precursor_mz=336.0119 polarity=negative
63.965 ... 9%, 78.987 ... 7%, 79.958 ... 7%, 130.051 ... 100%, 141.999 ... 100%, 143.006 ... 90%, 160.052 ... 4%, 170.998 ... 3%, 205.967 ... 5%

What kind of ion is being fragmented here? [M-H]-
Computed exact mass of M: 337.0187
MolecularFormula: C12H13ClFNO5S
Fragment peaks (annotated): 143.006 C7H5ClF-, 130.051 C5H8NO3-, 79.958 O3S-, 78.987 CH3O2S-
Resolved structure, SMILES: O=C(O)C1COCCN1S(=O)(=O)Cc1cc(F)ccc1Cl
Which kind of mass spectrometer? Bruker timsTOF Pro 2
Collision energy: 60 eV
CCS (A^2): 166.7
